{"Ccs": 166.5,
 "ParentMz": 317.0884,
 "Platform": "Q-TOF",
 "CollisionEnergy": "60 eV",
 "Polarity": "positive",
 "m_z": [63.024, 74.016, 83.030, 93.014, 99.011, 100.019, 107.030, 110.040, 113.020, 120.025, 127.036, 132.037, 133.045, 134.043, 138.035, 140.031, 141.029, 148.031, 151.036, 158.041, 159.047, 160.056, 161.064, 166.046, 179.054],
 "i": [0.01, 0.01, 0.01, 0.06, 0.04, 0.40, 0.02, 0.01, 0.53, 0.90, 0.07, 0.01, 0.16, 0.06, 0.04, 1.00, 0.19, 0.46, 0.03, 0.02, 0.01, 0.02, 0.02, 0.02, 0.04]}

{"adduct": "[M+H]+", "candidate_formulas": "C12H14F2N4O2S (+1.8 ppm), C8H21N4O3PS2 (+5.9 ppm), C16H16ClF3O (-9.7 ppm); 66 CHNOPSFCl formulas within 10 ppm", "formula": "C12H14F2N4O2S", "smiles": "CN(C)S(=O)(=O)CCc1cn(-c2c(F)cccc2F)nn1"}
